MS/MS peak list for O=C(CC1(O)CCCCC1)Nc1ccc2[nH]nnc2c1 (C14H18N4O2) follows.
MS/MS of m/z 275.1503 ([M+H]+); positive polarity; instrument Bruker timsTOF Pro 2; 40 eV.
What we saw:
strong (>30%): 161.0462 [C7H5N4O+]
medium (5-30%): 80.0499 [C5H6N+] 105.0447 106.0291 135.0667 [C6H7N4+] 159.0671 [C8H7N4+] 177.0776 [C8H9N4O+]
weak (<5%): 78.0337 107.0608 133.0399 136.0508
CCS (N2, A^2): 171.1
